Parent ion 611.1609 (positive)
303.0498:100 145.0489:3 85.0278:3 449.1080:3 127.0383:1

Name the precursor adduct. [M+H]+. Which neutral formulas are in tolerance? C41H26N2S2 (-0.2 ppm), C27H30O16 (+0.4 ppm), C22H37Cl2FN2O10S (+1.0 ppm), C24H31FO17 (-1.5 ppm), C31H29Cl2FN4O4 (-2.2 ppm); 506 CHNOPSFCl formulas within 5 ppm. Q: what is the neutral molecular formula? C27H30O16. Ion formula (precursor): C27H31O16+. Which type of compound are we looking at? Phenylpropanoids and polyketides > Flavonoids. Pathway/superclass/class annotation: Shikimates and Phenylpropanoids > Flavonoids > Flavonols. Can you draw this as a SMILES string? CC1OC(Oc2cc(O)c3c(=O)c(O)c(-c4ccc(O)cc4)oc3c2O)C(O)C(OC2OC(CO)C(O)C(O)C2O)C1O. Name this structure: Rhodiosin. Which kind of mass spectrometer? Orbitrap ID-X. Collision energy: 20% (normalized).
